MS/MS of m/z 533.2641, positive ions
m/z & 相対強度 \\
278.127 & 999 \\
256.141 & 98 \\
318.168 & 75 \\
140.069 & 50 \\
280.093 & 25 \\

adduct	[2M+Na]+
formula	C15H17N3O
precursor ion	C30H34N6NaO2+
fragments	278.127 C15H17N3NaO+
instrument	Bruker timsTOF Pro 2
collision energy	60 eV
ccs	228.2
